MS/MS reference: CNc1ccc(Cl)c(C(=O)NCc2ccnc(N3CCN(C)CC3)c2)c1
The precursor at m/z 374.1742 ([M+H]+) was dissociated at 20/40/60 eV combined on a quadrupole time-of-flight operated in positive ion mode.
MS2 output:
**s, above 30% of base peak** 317.1167; 374.1750
**m, 5-30%** 121.0765; 132.0681; 133.0759; 134.0839; 140.0261; 148.0876; 149.0949; 154.0052; 168.0211; 301.0856; 343.1320
**w, below 5%** 106.0649; 120.0684; 281.1401; 303.0893
CCS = 194.2
